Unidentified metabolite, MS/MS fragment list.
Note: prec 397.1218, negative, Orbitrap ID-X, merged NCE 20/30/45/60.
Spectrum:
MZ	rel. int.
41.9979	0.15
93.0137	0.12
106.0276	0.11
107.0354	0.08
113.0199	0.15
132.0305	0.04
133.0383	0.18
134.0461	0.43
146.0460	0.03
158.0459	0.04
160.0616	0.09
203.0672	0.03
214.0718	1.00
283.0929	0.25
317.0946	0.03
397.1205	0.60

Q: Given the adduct [M-H]-, what is the neutral mass? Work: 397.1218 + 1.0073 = 398.1291 Da.
At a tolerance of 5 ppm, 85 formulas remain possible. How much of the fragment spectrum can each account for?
C15H23N6O3PS +0.2 ppm, 90%
C14H19FN8O3S +1.5 ppm, 93%
C19H16F2N6O2 -3.0 ppm, 100%
C19H16F2N6O2 was retained as the molecular formula: -3.0 ppm, RDBE 14, best fragment agreement.
Main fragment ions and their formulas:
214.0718 C10H8N5O-, loss of C9H7F2NO
160.0616 C7H6N5-, loss of C12H9F2NO2
134.0461 C5H4N5-, loss of C14H11F2NO2
133.0383 C5H3N5-, loss of C14H12F2NO2
113.0199 C6H3F2-, loss of C13H12N6O2
93.0137 C6H2F-, loss of C13H13FN6O2
41.9979 CNO-, loss of C18H15F2N5O; cyanate
Bond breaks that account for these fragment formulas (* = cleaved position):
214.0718 *n1ncc2c(NCc3ccco3)ncnc21
134.0461 *Nc1ncnc2c1cnn2*
133.0383 *Nc1ncnc2c1cnn2*
113.0199 *c1ccc(F)cc1F
Confirmed: O=C(NCCn1ncc2c(NCc3ccco3)ncnc21)c1ccc(F)cc1F (C19H16F2N6O2).
